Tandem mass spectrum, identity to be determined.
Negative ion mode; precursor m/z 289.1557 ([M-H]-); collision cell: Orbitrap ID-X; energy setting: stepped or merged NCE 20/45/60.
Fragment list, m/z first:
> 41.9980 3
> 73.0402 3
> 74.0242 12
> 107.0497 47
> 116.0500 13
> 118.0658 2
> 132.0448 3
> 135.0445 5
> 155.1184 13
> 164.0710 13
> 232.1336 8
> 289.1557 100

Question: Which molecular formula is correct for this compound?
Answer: C16H22N2O3
Question: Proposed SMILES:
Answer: Cc1ccc(O)c(C(=O)NCC(=O)NC2CCCCC2)c1
